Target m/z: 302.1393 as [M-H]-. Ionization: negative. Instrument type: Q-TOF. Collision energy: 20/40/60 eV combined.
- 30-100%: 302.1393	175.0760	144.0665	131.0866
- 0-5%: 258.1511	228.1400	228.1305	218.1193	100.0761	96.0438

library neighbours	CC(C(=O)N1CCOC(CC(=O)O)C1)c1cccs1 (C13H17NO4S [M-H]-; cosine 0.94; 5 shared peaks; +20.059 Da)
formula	C17H21NO4
fragments	258.1511 C16H20NO2-, 175.0760 C11H11O2-, 144.0665 C6H10NO3-, 131.0866 C10H11-
rdbe	8
smiles	O=C(O)CC1CN(C(=O)C2CCCc3ccccc32)CCO1
